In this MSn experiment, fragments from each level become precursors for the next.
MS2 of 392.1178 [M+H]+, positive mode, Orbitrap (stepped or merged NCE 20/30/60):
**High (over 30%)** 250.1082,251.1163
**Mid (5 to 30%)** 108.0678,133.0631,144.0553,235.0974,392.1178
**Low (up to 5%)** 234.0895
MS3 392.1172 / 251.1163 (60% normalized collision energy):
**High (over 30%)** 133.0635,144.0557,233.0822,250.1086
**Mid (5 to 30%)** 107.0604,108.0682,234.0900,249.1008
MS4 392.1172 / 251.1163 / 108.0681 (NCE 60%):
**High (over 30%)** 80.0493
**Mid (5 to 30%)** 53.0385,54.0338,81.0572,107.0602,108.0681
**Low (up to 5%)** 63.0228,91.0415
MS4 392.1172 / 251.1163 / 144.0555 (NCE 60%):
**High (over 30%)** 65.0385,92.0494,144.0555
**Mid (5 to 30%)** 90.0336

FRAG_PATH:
C20H18N5O2S+, minus C6H5O2S gives C14H13N5+, minus C8H5N3 gives C6H8N2+
C20H18N5O2S+, minus C6H5O2S gives C14H13N5+, minus C6H7N2 gives C8H6N3+
{"formula": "C20H17N5O2S", "smiles": "Nc1ccc(Nc2nc3ccccc3nc2NS(=O)(=O)c2ccccc2)cc1"}
